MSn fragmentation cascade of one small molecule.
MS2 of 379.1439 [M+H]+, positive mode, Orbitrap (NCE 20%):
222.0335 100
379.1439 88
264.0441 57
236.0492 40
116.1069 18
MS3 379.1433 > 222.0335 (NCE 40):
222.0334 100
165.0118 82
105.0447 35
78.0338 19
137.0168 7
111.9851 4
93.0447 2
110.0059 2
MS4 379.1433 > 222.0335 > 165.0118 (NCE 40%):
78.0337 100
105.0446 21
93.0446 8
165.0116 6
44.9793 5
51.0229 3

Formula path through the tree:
C17H23N4O4S+ -(C8H15NO2)-> C9H8N3O2S+ -(C2H3NO)-> C7H5N2OS+
formula: C17H22N4O4S
smiles: CC1CN(C(=O)CSc2ccnc3c2c(=O)n(C)c(=O)n3C)CC(C)O1
